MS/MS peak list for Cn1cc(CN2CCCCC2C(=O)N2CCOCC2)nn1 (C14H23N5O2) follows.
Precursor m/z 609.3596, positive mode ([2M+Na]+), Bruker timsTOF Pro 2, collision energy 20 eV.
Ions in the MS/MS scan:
36.0016:2 138.1062:2 217.9991:2 316.1739:100
